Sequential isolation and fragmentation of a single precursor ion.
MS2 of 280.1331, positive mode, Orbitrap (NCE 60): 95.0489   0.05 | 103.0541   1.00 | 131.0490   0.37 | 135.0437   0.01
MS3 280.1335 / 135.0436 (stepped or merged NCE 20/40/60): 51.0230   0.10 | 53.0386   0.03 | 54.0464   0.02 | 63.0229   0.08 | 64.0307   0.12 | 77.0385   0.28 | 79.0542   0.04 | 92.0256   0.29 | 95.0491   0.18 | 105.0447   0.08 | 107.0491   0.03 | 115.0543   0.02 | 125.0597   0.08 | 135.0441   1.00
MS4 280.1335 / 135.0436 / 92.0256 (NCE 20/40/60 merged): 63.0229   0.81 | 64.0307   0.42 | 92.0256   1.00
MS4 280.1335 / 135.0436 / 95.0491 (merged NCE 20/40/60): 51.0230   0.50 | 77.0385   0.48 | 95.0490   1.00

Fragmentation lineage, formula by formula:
C18H18NO2+, minus C10H11N gives C8H7O2+, minus C2H3O gives C6H4O+
C18H18NO2+, minus C10H11N gives C8H7O2+, minus C2O gives C6H7O+
Question: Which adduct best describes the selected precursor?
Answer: [M+H-H2O]+
Question: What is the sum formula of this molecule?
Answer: C18H19NO3
Question: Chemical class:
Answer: Cinnamic acids and derivatives / Cinnamic acid amides
Question: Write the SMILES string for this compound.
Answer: COc1ccc(C(O)CNC(=O)C=Cc2ccccc2)cc1
Question: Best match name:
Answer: (-)-aegeline
Question: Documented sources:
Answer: Aegle marmelos, Zanthoxylum coriaceum and 1 more
